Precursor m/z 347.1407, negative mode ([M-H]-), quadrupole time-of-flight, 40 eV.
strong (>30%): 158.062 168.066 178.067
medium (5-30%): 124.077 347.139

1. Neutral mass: 348.1485
2. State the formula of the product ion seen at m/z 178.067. C10H9FNO-
3. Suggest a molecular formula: C18H21FN2O4
4. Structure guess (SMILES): c1(F)ccc(N2CCCC2=O)cc1C(=O)NC1CCC(C(=O)O)CC1
